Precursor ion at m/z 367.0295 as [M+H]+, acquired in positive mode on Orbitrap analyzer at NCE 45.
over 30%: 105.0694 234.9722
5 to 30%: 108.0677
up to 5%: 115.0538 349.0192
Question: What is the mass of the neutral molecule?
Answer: 366.0229
Question: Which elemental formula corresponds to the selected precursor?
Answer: C15H16IN2O+
Question: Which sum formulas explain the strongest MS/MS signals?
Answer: 349.0192 C15H14IN2+; 234.9722 C6H8IN2+; 108.0677 C6H8N2+; 105.0694 C8H9+
Question: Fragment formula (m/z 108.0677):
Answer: C6H8N2+
Question: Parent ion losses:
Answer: H2O (water) to 349.0192
Question: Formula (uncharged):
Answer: C15H15IN2O
Question: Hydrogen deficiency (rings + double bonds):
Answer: 9
Question: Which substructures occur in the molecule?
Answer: amide; benzene ring; pyridine
Question: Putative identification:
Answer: N-(5-iodo-6-methylpyridin-2-yl)-2-(2-methylphenyl)acetamide
Question: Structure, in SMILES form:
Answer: c1(C)nc(NC(=O)Cc2ccccc2C)ccc1I
